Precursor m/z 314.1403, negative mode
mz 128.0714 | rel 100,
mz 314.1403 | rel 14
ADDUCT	[M-H]-
NEUTRAL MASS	315.1471
FORMULA	C18H21NO4
FRAGMENTS	128.0714 C6H10NO2-
SMILES	c1cc(C)c(C)c2occ(CC(=O)N3CCCC(C(=O)O)C3)c12
INSTRUMENT	Orbitrap ID-X
COLLISION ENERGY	NCE 20%
